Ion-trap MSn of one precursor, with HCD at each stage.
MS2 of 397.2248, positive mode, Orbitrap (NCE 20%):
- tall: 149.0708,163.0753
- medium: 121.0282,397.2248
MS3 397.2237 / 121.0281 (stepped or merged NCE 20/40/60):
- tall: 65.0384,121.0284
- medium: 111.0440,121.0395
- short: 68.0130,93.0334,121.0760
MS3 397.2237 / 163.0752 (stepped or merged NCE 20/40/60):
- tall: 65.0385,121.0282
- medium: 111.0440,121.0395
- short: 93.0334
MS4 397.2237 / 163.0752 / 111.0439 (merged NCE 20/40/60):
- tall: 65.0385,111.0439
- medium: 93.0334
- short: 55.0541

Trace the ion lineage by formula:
C22H29N4O3+, minus C15H24N4O gives C7H5O2+
C22H29N4O3+, minus C12H18N4O gives C10H11O2+, minus C4H4 gives C6H7O2+
Question: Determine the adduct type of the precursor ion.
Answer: [M+H]+
Question: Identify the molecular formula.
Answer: C22H28N4O3
Question: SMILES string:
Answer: CC(C)Oc1ccc(C(=O)N2CCN(C(=O)c3cnn4c3CCCC4)CC2)cc1
